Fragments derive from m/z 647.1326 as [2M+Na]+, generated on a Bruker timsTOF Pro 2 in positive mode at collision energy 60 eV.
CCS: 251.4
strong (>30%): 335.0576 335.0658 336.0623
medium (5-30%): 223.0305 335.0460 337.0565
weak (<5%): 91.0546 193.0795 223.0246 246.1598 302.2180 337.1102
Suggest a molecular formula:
C12H16N4O2S2
Structural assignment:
Cc1cc(S(=O)(=O)NC2CCCn3ncnc32)sc1C
